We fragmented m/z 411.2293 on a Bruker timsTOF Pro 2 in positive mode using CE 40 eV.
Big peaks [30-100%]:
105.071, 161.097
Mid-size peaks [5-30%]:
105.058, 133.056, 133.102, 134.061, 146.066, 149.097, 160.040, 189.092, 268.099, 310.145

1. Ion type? [M+H]+
2. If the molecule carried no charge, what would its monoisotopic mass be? 410.2206
3. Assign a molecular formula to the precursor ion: C24H31N2O4+
4. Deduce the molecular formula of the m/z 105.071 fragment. C8H9+
5. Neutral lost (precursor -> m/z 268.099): C8H17NO
6. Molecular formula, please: C24H30N2O4
7. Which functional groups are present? amide, alcohol, benzene ring, piperidine
8. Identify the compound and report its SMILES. Cc1ccc(C(C)C)c(OCC(=O)Nc2cccc(C(=O)N3CCCC(O)C3)c2)c1
